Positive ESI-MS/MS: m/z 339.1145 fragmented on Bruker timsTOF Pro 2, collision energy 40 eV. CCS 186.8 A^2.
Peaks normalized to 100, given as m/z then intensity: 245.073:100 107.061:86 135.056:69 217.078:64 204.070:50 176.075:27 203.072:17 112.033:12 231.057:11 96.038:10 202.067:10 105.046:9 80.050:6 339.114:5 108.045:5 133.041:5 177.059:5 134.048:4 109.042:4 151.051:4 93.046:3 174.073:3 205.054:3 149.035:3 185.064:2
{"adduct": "[M+H]+", "formula": "C19H15FN2O3", "smiles": "O=C(COc1ccccc1)Nc1ccc(Oc2ccc(F)cc2)nc1"}
